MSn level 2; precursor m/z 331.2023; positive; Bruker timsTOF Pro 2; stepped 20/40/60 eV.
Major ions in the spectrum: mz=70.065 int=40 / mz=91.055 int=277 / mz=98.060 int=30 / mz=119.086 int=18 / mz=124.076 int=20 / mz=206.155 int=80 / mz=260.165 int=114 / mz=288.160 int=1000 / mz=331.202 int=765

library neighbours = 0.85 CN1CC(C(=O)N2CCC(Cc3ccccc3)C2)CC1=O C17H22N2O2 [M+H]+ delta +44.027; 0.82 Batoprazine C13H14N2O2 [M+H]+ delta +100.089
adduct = [M+H]+
candidate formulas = C12H26N8OS (0.0 ppm), C14H29F3N2OS (-0.7 ppm), C19H26N2O3 (+2.1 ppm), C9H24F2N8O3 (+3.3 ppm), C19H26F4 (-6.2 ppm); 25 CHNOPSFCl formulas within 10 ppm
formula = C19H26N2O3
fragments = 288.160 C17H22NO3+, 260.165 C16H22NO2+, 91.055 C7H7+
groups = amide; lactam; benzene ring; pyrrolidine
smiles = CN1CC(C(=O)N2CCC(OCCCc3ccccc3)C2)CC1=O
